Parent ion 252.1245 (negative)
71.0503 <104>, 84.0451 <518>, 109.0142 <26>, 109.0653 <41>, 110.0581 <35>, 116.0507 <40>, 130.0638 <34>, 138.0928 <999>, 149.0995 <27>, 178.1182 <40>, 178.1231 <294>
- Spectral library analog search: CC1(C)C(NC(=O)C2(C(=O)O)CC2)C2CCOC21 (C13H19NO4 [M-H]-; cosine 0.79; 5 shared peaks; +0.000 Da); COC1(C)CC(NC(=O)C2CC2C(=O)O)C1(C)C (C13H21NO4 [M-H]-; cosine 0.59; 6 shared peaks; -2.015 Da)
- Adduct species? [M-H]-
- Mass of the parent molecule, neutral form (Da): 253.1314
- Formula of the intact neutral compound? C13H19NO4
- What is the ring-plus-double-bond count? 5
- Give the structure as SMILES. C12OCCC1C(NC(=O)C1CC1C(=O)O)C2(C)C
- Instrument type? Bruker timsTOF Pro 2
- CE: 40 eV
- Collision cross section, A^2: 165.3
